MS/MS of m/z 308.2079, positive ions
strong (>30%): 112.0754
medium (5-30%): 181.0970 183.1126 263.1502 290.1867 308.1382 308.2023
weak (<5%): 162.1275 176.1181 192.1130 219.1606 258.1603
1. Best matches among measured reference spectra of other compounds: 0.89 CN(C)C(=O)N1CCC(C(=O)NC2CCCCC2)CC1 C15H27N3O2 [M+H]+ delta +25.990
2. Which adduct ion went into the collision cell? [M+H]+
3. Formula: C15H25N5O2
4. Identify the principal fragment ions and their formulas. 263.1502 C13H19N4O2+; 183.1126 C9H15N2O2+; 112.0754 C6H10NO+
5. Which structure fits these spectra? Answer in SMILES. CCc1nn(C)cc1NC(=O)C1CCN(C(=O)N(C)C)CC1
6. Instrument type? Orbitrap ID-X
7. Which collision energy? 20% (normalized)
